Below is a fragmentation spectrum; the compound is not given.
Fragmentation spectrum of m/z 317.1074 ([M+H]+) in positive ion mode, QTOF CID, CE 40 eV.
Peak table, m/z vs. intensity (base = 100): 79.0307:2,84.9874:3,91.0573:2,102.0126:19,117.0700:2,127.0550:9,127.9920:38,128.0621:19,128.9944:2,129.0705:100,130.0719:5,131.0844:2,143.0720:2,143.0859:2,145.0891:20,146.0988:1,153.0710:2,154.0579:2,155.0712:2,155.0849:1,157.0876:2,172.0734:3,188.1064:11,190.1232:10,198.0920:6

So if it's [M+H]+, the molecule itself is 317.1074 - 1.0073 = 316.1001 Da.
Q: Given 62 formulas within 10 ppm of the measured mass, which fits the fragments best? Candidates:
C12H17FN4O3S -1.3 ppm, 99%
C9H15F3N4O5 +2.1 ppm, 98%
C15H16N4O2S +2.3 ppm, 99%
C13H18FN2O4P +4.1 ppm, 98%
C12H14F2N4O4 +5.7 ppm, 99%
Coverage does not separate C15H16N4O2S from C12H14F2N4O4; the formula is C15H16N4O2S (+2.3 ppm, RDBE 10).
Sub-formulas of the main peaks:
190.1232 C12H16NO+, loss of C3HN3OS
188.1064 C12H14NO+, loss of C3H3N3OS
145.0891 C10H11N+, loss of C5H6N3O2S
129.0705 C10H9+, loss of C5H8N4O2S
128.0621 C10H8+, loss of C5H9N4O2S
127.9920 C3H2N3OS+, loss of C12H15NO
102.0126 C2H4N3S+, loss of C13H13NO2
For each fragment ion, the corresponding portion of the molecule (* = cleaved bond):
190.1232 *N1CCOC2(CCc3ccccc32)C1
188.1064 *N1CCOC2(CCc3ccccc32)C1
129.0705 *CC1(*)CCc2ccccc21
128.0621 *CC1(*)CCc2ccccc21
Formula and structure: C15H16N4O2S; O=C(Nc1nncs1)N1CCOC2(CCc3ccccc32)C1
Chiral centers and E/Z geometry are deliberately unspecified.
